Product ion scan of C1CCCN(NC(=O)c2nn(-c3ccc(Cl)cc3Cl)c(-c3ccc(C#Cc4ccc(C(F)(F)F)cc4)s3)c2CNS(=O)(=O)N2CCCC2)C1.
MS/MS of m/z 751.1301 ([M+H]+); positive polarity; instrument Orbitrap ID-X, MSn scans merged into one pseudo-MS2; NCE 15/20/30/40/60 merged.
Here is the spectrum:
intense (> 30 %): 82.0648 304.0406
moderate (5–30 %): 55.0541 84.0805 86.0961 99.0915 521.0114 601.0846
